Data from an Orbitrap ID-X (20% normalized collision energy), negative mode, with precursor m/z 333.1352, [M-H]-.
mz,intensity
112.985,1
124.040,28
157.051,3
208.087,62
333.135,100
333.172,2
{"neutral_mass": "334.1430", "formula": "C19H18N4O2", "smiles": "O=C(CNC(=O)C1CC1)Nc1ccc(-n2cnc3ccccc32)cc1"}
